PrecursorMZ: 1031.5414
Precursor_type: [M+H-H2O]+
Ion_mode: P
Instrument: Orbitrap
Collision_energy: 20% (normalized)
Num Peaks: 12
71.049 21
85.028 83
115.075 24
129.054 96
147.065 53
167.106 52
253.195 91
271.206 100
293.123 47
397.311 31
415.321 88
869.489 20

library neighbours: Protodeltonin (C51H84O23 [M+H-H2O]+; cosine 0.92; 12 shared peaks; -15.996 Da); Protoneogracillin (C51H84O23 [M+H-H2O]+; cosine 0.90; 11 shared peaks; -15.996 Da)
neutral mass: 1048.5454
formula: C51H84O22
fragments: 869.489 C45H73O16+, 293.123 C12H21O8+, 147.065 C6H11O4+, 129.054 C6H9O3+, 85.028 C4H5O2+, 71.049 C4H7O+
class: Lipids and lipid-like molecules > Steroids and steroid derivatives > Steroidal glycosides
smiles: O1C(C)C(O)C(O)C(O)C1OC1C(CO)OC(OC2CCC3(C)C(=CCC4C3CCC3(C)C4CC4OC(O)(CCC(C)COC5OC(CO)C(O)C(O)C5O)C(C)C43)C2)C(OC2OC(C)C(O)C(O)C2O)C1O
